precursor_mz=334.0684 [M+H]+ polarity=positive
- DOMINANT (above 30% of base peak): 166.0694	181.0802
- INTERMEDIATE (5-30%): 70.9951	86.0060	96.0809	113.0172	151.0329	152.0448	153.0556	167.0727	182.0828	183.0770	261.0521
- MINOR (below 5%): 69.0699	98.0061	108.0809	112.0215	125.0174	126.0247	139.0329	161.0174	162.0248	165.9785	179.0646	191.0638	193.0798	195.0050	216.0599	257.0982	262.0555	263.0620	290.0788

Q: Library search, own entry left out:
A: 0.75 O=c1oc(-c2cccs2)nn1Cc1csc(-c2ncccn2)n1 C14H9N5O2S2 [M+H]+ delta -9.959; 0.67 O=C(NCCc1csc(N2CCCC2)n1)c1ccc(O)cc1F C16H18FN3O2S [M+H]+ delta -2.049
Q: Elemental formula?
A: C15H15N3O2S2
Q: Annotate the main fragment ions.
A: 166.0694 C9H12NS+; 98.0061 C4H4NS+; 86.0060 C3H4NS+
Q: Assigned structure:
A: c1sc(C2CCCC2)nc1Cn1nc(-c2cccs2)oc1=O
Q: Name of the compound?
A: 3-[(2-cyclopentyl-1,3-thiazol-4-yl)methyl]-5-(thiophen-2-yl)-2,3-dihydro-1,3,4-oxadiazol-2-one
Q: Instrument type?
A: Bruker timsTOF Pro 2
Q: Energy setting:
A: 40 eV
Q: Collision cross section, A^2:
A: 177.5
